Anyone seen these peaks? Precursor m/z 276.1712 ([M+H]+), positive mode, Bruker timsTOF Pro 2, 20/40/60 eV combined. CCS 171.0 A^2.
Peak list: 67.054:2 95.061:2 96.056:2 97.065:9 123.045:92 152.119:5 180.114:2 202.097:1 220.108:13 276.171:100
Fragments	220.108 C11H14N3O2+; 152.119 C8H14N3+; 123.045 C7H7O2+; 97.065 C6H9O+
Neutral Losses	C4H8 (butene) to 220.108
Formula	C15H21N3O2
Smiles	CCCCn1ncc(NC(=O)c2c(C)coc2C)c1C
